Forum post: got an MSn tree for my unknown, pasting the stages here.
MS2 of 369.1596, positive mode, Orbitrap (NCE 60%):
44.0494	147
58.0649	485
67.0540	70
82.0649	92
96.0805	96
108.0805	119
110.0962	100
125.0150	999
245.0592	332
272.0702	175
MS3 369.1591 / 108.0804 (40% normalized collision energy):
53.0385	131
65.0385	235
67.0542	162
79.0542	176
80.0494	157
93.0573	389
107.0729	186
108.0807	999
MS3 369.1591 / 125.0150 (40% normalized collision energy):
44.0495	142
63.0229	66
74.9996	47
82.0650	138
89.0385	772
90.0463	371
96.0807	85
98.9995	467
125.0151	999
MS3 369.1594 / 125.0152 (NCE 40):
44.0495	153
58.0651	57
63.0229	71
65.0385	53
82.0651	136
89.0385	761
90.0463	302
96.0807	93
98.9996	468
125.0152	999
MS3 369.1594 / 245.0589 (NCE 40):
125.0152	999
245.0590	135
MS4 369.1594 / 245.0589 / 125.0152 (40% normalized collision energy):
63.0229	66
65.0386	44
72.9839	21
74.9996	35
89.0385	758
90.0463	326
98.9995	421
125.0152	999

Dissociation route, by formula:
C19H22ClN6+, minus C12H12ClN5 gives C7H10N+
C19H22ClN6+, minus C12H16N6 gives C7H6Cl+
C19H22ClN6+, minus C12H16N6 gives C7H6Cl+
C19H22ClN6+, minus C7H12N2 gives C12H10ClN4+, minus C5H4N4 gives C7H6Cl+
Question: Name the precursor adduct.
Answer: [M+H]+
Question: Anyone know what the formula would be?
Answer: C19H21ClN6
Question: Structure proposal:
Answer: C1C2CN(c3ncnc4c3cnn4Cc3cccc(Cl)c3)CC2CN1C
